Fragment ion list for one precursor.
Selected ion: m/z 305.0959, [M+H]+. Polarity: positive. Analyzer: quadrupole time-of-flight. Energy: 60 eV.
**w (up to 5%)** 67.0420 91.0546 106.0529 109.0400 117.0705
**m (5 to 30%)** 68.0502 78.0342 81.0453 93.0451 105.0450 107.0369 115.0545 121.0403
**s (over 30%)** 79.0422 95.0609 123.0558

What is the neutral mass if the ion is [M+H]+? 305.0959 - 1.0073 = 304.0886 Da.
formula_candidates=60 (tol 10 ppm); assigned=C15H16N2O3S; error=+1.5 ppm; rdbe=9
Fragment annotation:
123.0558 C6H7N2O+, loss of C9H10O2S
115.0545 C9H7+, loss of C6H10N2O3S
107.0369 C6H5NO+, loss of C9H12NO2S
95.0609 C5H7N2+, loss of C10H10O3S
93.0451 C5H5N2+, loss of C10H12O3S
81.0453 C4H5N2+, loss of C11H12O3S
79.0422 C5H5N+, loss of C10H12NO3S
78.0342 C5H4N+, loss of C10H13NO3S
68.0502 C4H6N+, loss of C11H11NO3S
Our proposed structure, COc1ncccc1NS(=O)(=O)c1ccc2c(c1)CCC2, matches the formula C15H16N2O3S.
